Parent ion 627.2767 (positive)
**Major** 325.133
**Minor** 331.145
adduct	[2M+Na]+
formula	C17H19FN2O2
fragments	325.133 C17H19FN2NaO2+
instrument	Bruker timsTOF Pro 2
collision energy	40 eV
ccs	251.6
